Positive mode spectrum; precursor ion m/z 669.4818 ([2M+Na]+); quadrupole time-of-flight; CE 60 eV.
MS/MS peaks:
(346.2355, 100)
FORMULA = C19H33NO3
FRAGMENTS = 346.2355 C19H33NNaO3+
